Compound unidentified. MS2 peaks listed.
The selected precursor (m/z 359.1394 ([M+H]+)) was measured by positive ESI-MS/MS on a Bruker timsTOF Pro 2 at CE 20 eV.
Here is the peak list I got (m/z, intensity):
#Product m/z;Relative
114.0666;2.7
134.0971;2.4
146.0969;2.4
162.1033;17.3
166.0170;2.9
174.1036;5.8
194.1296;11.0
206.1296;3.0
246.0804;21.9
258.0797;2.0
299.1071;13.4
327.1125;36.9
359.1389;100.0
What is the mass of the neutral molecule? 358.1309
Annotated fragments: 327.1125 C16H16ClN6+, 246.0804 C13H13ClN3+, 206.1296 C11H16N3O+, 194.1296 C10H16N3O+, 162.1033 C9H12N3+
Neutral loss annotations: CH4O (methanol) to 327.1125
Elemental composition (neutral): C17H19ClN6O
Structural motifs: methoxy; nitrile; pyridine; pyrrolidine; aryl chloride
Q: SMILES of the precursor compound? COCc1n[nH]c(C2CN(c3ncc(C#N)cc3Cl)CC2C2CC2)n1
